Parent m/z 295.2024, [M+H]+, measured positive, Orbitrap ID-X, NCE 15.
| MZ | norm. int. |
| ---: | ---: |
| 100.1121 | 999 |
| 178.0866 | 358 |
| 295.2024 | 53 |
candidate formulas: C13H27FN2O4 (-1.2 ppm), C16H26N2O3 (+2.7 ppm), C14H31O4P (-3.0 ppm), C14H28F2N2S (+3.4 ppm), C15H31ClO3 (-3.6 ppm); 6 CHNOPSFCl formulas within 5 ppm
formula: C16H26N2O3
fragments: 178.0866 C10H12NO2+; 100.1121 C6H14N+
name: Propoxycaine
smiles: CCCOc1cc(N)ccc1C(=O)OCCN(CC)CC
